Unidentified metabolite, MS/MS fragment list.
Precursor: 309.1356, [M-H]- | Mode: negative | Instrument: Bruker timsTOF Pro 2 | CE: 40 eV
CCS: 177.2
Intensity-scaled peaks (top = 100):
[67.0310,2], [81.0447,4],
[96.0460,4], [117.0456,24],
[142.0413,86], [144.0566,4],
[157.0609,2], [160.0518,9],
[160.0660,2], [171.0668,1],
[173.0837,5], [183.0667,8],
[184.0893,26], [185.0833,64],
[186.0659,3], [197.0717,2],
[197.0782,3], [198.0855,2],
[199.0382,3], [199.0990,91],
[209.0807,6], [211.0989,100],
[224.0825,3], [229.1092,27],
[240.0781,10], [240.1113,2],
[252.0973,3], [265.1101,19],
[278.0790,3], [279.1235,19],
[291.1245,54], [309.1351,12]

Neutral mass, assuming [M-H]-: 309.1356 + 1.0073 = 310.1429 Da.
For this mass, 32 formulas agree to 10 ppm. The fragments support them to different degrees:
C17H18N4O2 -0.3 ppm, 98%
C10H15FN10O +4.7 ppm, 99%
C15H23N2O3P -5.7 ppm, 96%
Parsimony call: C17H18N4O2 (-0.3 ppm, RDBE 11) beats C10H15FN10O, which covers the fragments equally but needs more heteroatom kinds.
Formulas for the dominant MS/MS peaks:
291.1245 C17H15N4O-, loss of water (H2O)
279.1235 C16H15N4O-, loss of formaldehyde (CH2O)
265.1101 C15H13N4O-, loss of C2H4O
229.1092 C12H13N4O-, loss of C5H4O
211.0989 C12H11N4-, loss of C5H6O2
199.0990 C11H11N4-, loss of C6H6O2
185.0833 C10H9N4-, loss of C7H8O2
184.0893 C11H10N3-, loss of C6H7NO2
142.0413 C8H4N3-, loss of C9H13NO2
Note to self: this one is c1coc(CNc2nc(N3CCOCC3)nc3ccccc23)c1, C17H18N4O2.
